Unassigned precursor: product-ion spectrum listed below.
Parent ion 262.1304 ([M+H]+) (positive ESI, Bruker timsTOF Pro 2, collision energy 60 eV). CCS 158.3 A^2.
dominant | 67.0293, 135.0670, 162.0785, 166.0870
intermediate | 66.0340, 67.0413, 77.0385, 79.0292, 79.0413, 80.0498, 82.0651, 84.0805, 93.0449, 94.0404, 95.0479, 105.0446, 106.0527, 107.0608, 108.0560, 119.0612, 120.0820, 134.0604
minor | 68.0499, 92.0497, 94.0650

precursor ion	C12H16N5O2+
fragments	162.0785 C7H8N5+; 135.0670 C6H7N4+; 82.0651 C5H8N+
diagnostic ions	84.0805 = tetrahydropyridinium (piperidine type)
formula	C12H15N5O2
groups	carboxylic acid; aniline nitrogen; piperidine
smiles	C1CC(C(=O)O)CN(c2ccc3nc(C)nn3n2)C1
